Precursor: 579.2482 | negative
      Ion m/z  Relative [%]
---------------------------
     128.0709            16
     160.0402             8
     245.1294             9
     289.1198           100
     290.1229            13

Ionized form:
[2M-H]-
What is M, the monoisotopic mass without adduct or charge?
290.1267
Deduce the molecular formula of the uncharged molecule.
C15H18N2O4
Present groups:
carboxylic acid; amide; benzene ring; piperidine
Connectivity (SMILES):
O=C(NCC(=O)N1CCC(C(=O)O)CC1)c1ccccc1
Which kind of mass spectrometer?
Bruker timsTOF Pro 2
Energy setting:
stepped 20/40/60 eV
Collision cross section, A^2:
240.2
